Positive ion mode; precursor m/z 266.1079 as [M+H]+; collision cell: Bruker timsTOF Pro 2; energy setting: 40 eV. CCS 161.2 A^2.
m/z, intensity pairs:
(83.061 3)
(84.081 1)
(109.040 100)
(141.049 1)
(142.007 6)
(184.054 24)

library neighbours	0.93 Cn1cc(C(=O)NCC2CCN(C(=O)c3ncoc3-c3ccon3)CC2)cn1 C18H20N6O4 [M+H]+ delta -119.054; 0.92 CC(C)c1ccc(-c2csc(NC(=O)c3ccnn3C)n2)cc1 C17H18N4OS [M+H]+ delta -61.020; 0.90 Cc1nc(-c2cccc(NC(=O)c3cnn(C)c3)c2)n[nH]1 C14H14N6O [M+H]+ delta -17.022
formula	C11H15N5OS
fragments	184.054 C7H10N3OS+; 142.007 C4H4N3OS+; 109.040 C5H5N2O+
smiles	CC(C)Cc1nnc(NC(=O)c2ccnn2C)s1
